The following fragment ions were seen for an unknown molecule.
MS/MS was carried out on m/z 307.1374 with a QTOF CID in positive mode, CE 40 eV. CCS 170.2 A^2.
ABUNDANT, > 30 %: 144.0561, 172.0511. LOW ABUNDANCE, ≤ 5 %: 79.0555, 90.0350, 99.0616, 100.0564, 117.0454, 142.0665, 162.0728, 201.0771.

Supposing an [M+H]+ ion, M works out to 307.1374 - 1.0073 = 306.1301 Da.
There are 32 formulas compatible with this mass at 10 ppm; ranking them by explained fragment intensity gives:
C13H21F2N2O2P -2.4 ppm, 100%
C15H16F2N4O +3.0 ppm, 100%
C14H21ClF2N2O -3.0 ppm, 100%
C10H14N10O2 0.0 ppm, 97%
C14H18N4O4 -8.8 ppm, 97%
Tie-break: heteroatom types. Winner C15H16F2N4O (+3.0 ppm, RDBE 9); runner-up C13H21F2N2O2P needs more element kinds.
Consistent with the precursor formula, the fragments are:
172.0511 C9H6N3O+, loss of C6H11F2N
144.0561 C8H6N3+, loss of C7H11F2NO
99.0616 C6H8F+, loss of C9H9FN4O
Parts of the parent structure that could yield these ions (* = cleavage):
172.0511 *C(=O)c1cccc(-c2ncn[nH]2)c1
144.0561 *c1cccc(-c2ncn[nH]2)c1
Solution: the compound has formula C15H16F2N4O and SMILES c1c(C(=O)N2CCC(F)(F)C(C)C2)cccc1-c1ncn[nH]1.
